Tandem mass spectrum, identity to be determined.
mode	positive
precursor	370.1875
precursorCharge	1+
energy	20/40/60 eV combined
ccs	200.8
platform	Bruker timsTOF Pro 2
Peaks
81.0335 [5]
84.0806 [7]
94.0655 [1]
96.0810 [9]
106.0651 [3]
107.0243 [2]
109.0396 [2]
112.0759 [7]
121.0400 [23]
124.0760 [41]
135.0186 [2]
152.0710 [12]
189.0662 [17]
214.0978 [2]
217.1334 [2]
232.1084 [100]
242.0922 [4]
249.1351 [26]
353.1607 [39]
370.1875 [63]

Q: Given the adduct [M+H]+, what is the neutral mass? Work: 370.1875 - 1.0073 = 369.1802 Da.
Candidate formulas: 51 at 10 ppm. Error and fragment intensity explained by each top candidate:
C19H23N5O3 +0.4 ppm, 100%
C14H24ClN9O +2.7 ppm, 99%
C17H22F3N5O +7.0 ppm, 100%
Rather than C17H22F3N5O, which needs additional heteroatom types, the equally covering C19H23N5O3 is selected (+0.4 ppm, RDBE 11).
MS2 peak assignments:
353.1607 C19H21N4O3+, loss of ammonia (H3N)
249.1351 C12H17N4O2+, loss of C7H7NO
232.1084 C12H14N3O2+, loss of C7H10N2O
189.0662 C10H9N2O2+, loss of C9H15N3O
152.0710 C8H10NO2+, loss of C11H14N4O
124.0760 C7H10NO+, loss of C12H14N4O2
121.0400 C6H5N2O+, loss of C13H19N3O2
112.0759 C6H10NO+, loss of C13H14N4O2
96.0810 C6H10N+, loss of C13H14N4O3
Q: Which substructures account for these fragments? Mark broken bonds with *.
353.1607 *C(=O)c1cc(NC(=O)C2CCCN(CC(=O)Nc3ccccc3)C2)c[nH]1
249.1351 *CN1CCCC(C(=O)Nc2c[nH]c(C(N)=O)c2)C1
152.0710 *C(=O)CN1CCCC(C(*)=O)C1
112.0759 *C(=O)C1CCCN(*)C1
In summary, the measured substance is NC(=O)c1cc(NC(=O)C2CCCN(CC(=O)Nc3ccccc3)C2)c[nH]1, of composition C19H23N5O3.
